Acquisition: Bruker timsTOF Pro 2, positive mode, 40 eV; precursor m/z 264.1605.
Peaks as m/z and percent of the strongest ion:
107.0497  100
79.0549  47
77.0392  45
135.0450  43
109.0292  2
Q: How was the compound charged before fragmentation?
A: [M+H]+
Q: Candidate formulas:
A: C15H21NO3 (+4.1 ppm), C13H23F2NS (+4.9 ppm), C10H22ClN5O (+7.4 ppm), C8H18FN7O2 (+10.0 ppm); 10 CHNOPSFCl formulas within 10 ppm
Q: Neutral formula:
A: C15H21NO3
Q: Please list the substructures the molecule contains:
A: amide, furan
Q: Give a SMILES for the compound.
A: CC(C)OC1CC(NC(=O)c2ccoc2C2CC2)C1
